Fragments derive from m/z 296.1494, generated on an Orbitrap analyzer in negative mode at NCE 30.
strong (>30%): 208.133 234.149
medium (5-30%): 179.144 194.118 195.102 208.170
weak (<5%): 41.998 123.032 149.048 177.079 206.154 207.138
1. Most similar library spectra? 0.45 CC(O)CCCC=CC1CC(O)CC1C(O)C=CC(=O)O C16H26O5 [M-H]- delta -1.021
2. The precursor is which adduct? [M-H]-
3. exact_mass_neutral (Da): 297.1576
4. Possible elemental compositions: C16H24FNOS (+1.4 ppm), C15H23NO5 (-3.2 ppm), C11H19F4N5 (-3.3 ppm); 7 CHNOPSFCl formulas within 5 ppm
5. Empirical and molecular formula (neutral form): C15H23NO5
6. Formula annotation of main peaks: 234.149 C14H20NO2-, 208.170 C13H22NO-, 208.133 C12H18NO2-
7. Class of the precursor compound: Organic acids and derivatives > Carboxylic acids and derivatives > Amino acids, peptides, and analogues
8. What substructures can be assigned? carboxylic acid; imide; alcohol
9. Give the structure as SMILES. CCCCCCC1=C(C)C(=O)N(C(C(=O)O)C(C)O)C1=O
